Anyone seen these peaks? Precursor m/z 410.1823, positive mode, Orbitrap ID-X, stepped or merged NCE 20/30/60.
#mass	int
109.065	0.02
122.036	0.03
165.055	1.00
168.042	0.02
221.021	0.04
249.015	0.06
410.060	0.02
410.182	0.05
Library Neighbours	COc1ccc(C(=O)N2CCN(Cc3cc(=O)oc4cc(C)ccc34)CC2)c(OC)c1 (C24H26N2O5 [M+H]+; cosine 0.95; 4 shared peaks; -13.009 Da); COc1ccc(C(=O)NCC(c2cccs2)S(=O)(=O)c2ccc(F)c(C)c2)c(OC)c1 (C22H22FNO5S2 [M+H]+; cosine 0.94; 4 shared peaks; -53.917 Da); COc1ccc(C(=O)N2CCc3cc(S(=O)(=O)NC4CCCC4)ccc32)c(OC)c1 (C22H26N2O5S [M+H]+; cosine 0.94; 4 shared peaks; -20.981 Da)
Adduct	[M+H]+
Formula	C21H23N5O4
Smiles	c1(-n2nc(C3CC3)cc2NC(=O)c2ccc(OC)cc2OC)nc(=O)c(C)c(C)[nH]1
